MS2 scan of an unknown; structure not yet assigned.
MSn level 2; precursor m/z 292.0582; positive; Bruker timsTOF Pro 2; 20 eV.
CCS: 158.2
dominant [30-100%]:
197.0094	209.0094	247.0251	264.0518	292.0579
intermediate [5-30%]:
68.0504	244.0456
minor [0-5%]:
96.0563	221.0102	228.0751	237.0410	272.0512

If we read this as [M+H]+, the neutral should be 292.0582 - 1.0073 = 291.0509 Da.
There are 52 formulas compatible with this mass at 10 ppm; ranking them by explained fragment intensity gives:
C9H10FN3O7 +2.2 ppm, 94%
C7H12F3N3O4S +3.0 ppm, 94%
C10H9ClF3N5 +3.7 ppm, 94%
C13H13N3OS2 +3.2 ppm, 88%
C6H10F4N5O2P +0.3 ppm, 78%
Product-ion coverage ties C10H9ClF3N5 with C9H10FN3O7; formula assigned as C10H9ClF3N5 (+3.7 ppm, RDBE 7).
Proposed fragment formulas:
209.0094 C7H5ClF3N2+, loss of C3H5N3
197.0094 C6H5ClF3N2+, loss of C4H5N3
96.0563 C4H6N3+, loss of C6H4ClF3N2
Structural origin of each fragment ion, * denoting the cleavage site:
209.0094 *CNc1ncc(C(F)(F)F)cc1Cl
197.0094 *Nc1ncc(C(F)(F)F)cc1Cl
96.0563 *CCc1c[nH]nn1
Candidate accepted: FC(F)(F)c1cnc(NCCc2c[nH]nn2)c(Cl)c1, C10H9ClF3N5.
